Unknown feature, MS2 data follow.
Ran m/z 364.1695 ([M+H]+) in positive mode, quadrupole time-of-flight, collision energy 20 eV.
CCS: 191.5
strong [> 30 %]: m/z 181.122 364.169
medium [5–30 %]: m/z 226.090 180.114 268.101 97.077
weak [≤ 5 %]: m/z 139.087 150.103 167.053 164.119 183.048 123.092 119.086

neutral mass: 363.1617
formula: C18H25N3O3S
smiles: CCn1cc(C2CN(S(=O)(=O)c3cccc(C(C)C)c3)CCO2)cn1
